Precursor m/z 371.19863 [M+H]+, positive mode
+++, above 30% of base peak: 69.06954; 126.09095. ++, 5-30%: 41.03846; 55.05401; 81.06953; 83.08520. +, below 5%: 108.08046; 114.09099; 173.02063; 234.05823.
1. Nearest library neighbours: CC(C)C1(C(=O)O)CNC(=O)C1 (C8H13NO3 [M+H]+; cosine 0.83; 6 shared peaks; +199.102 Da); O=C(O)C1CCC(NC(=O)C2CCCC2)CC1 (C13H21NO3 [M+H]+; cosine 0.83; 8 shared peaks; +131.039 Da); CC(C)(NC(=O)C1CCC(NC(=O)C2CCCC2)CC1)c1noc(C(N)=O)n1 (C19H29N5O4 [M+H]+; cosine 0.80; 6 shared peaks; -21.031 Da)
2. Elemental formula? C18H30N2O4S
3. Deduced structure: O=C(NC1CCC(C(=O)NS(=O)(=O)CC2CCC2)CC1)C1CCCC1
4. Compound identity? N-cyclobutylmethanesulfonyl-4-cyclopentaneamidocyclohexane-1-carboxamide
5. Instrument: Orbitrap ID-X
6. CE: NCE 60
